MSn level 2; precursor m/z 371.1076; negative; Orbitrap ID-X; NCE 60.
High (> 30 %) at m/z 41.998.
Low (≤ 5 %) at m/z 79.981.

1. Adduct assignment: [M-H]-
2. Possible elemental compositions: C19H17F5O2 (0.0 ppm), C19H18ClFN4O (-1.2 ppm), C19H20N2O4S (+1.3 ppm), C17H25O5PS (-3.1 ppm); 62 CHNOPSFCl formulas within 5 ppm
3. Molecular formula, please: C19H20N2O4S
4. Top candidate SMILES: C(c1ccccc1C)S(=O)(=O)NC(=O)CN1CCc2ccccc2C1=O
